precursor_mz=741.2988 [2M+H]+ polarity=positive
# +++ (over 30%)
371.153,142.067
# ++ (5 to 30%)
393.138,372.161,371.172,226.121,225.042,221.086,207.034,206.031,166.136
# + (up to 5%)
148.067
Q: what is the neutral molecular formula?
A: C19H22N4O2S
Q: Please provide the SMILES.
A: CN(CC1CCc2nccn2C1)S(=O)(=O)Cc1cccc2cccnc12
Q: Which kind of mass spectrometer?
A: Bruker timsTOF Pro 2
Q: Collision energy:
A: 60 eV
Q: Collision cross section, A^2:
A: 251.0
